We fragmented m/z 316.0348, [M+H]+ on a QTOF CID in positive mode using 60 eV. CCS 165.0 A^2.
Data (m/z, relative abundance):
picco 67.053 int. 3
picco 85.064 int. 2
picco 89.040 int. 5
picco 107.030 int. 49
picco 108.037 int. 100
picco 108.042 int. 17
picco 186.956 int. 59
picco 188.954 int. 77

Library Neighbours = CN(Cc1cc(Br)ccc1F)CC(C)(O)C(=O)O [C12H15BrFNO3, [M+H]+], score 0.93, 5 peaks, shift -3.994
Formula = C13H15BrFNO2
Smiles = O=C(NCc1ccc(Br)c(F)c1)C1CCOCC1
